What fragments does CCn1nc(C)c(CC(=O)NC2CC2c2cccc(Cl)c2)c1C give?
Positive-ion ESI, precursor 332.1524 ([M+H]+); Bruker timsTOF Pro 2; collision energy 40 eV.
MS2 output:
big peaks [> 30 %]: m/z 109.076 / 137.108
mid-size peaks [5–30 %]: m/z 115.055 / 116.062 / 123.092 / 151.031 / 165.103
small peaks [≤ 5 %]: m/z 82.065 / 96.081 / 125.015 / 168.058 / 332.154
